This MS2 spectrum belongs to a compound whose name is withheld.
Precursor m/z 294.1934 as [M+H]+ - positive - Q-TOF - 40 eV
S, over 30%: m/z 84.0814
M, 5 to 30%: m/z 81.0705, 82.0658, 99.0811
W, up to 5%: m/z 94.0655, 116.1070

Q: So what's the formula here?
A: C14H23N5O2
Q: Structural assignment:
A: CC(NC(=O)c1cn(C2CCNCC2)nn1)C1CCCO1
Q: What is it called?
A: N-[1-(oxolan-2-yl)ethyl]-1-(piperidin-4-yl)-1H-1,2,3-triazole-4-carboxamide
